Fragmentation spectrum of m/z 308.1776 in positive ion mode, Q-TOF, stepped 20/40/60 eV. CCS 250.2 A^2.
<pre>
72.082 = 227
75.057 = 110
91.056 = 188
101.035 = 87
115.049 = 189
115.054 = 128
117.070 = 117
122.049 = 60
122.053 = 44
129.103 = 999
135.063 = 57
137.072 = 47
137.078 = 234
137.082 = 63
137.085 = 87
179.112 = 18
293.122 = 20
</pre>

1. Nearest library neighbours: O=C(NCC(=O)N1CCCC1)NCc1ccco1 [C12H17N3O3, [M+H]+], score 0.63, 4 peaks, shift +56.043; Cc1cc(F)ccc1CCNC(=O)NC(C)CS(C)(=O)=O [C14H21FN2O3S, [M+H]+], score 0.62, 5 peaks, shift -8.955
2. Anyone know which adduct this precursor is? [M+H]+
3. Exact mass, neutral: 307.1696
4. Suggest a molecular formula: C16H22FN3O2
5. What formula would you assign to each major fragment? 137.078 C9H10F+; 129.103 C6H13N2O+; 72.082 C4H10N+
6. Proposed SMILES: Cc1ccc(C(C)NC(=O)NCC(=O)NCC2CC2)cc1F
